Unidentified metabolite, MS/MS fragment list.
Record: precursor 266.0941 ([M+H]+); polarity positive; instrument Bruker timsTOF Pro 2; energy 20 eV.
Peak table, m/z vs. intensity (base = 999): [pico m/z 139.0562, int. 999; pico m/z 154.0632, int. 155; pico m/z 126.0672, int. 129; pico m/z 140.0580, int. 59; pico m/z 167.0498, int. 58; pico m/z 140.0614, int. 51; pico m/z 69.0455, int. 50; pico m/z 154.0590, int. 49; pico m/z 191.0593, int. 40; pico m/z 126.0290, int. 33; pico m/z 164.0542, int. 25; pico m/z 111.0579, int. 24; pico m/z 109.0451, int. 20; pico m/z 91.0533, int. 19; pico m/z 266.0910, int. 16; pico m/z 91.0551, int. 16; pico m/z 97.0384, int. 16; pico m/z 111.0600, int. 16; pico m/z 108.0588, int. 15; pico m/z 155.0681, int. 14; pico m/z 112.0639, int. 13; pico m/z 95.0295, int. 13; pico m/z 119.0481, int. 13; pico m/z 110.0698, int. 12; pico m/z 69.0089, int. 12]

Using [M+H]+, the arithmetic 266.0941 - 1.0073 gives 265.0868 Da for M.
Taking C12H12FN3O3 from the 24 candidates at 10 ppm (+2.1 ppm error, RDBE 8).
Diagnostic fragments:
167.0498 C9H8FO2+, loss of C3H5N3O
139.0562 C8H8FO+, loss of C4H5N3O2
126.0290 C4H4N3O2+, loss of C8H9FO
The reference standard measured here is 2-(4-fluorophenoxy)-N-(4-methyl-1,2,5-oxadiazol-3-yl)propanamide, C12H12FN3O3, Cc1nonc1NC(=O)C(C)Oc1ccc(F)cc1.
